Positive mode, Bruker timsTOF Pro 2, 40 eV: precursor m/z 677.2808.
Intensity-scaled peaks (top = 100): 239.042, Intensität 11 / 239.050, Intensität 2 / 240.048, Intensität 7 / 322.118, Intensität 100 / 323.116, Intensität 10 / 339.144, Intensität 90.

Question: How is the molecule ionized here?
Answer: [2M+H]+
Question: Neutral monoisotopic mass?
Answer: 338.1354
Question: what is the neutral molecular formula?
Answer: C16H17F3N4O
Question: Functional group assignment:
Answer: amide, primary amine, benzene ring, piperidine, pyrazole, trifluoromethyl
Question: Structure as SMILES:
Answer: NC1CCN(C(=O)c2cccc(-n3nccc3C(F)(F)F)c2)CC1
